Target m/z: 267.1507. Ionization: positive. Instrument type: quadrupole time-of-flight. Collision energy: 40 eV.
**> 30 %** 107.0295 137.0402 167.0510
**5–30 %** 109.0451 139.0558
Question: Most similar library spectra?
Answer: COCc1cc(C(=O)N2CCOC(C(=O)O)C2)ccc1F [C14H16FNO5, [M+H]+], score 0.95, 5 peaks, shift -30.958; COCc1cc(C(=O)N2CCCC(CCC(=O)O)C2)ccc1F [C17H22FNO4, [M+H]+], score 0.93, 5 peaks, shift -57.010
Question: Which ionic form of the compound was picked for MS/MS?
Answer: [M+H]+
Question: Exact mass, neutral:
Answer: 266.1431
Question: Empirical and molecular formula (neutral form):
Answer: C14H19FN2O2
Question: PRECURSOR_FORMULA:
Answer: C14H20FN2O2+
Question: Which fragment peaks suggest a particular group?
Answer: 109.0451 = fluorobenzyl
Question: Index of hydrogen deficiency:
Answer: 6
Question: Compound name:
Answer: 4-fluoro-3-(methoxymethyl)-N-methyl-N-(pyrrolidin-3-yl)benzamide
Question: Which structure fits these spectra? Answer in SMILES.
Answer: COCc1cc(C(=O)N(C)C2CCNC2)ccc1F
